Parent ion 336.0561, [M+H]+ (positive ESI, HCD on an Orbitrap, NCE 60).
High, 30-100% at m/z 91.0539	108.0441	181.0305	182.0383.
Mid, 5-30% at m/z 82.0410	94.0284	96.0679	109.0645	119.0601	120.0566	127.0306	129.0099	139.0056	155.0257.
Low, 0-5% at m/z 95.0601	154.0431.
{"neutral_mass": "335.0495", "precursor_ion": "C15H15ClN3O2S+", "fragments": "182.0383 C7H8N3OS+; 181.0305 C7H7N3OS+; 91.0539 C7H7+", "formula": "C15H14ClN3O2S", "rdbe": "10", "groups": "thioether, benzene ring, furan, aryl chloride", "name": "3-{[2-(4-chlorophenoxy)ethyl]sulfanyl}-5-(2-furyl)-4-methyl-4H-1,2,4-triazole", "smiles": "Cn1c(SCCOc2ccc(Cl)cc2)nnc1-c1ccco1"}
